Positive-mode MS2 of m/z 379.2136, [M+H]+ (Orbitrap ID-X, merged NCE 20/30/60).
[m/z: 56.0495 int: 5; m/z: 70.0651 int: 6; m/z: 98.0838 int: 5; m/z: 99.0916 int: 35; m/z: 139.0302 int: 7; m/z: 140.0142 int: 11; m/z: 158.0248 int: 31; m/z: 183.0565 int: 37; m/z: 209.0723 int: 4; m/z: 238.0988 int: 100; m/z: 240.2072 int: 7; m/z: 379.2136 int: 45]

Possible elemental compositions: C19H27FN4O3 (-1.0 ppm), C15H31F4N2O2P (+1.0 ppm), C10H29F2N8O3P (-1.3 ppm), C21H31ClN2O2 (-2.9 ppm), C12H24F2N10O2 (+3.0 ppm); 26 CHNOPSFCl formulas within 5 ppm
Which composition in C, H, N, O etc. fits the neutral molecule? C19H27FN4O3
Assign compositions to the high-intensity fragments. 238.0988 C11H13FN3O2+; 183.0565 C8H8FN2O2+; 140.0142 C6H3FNO2+; 139.0302 C6H4FN2O+; 99.0916 C5H11N2+
Total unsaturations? 8
Functional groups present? amide, tertiary amine, pyridine, piperazine, aryl fluoride
Top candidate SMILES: CC1CCC(NC(=O)CN2CCN(C(=O)c3cc(F)c[nH]c3=O)CC2)CC1
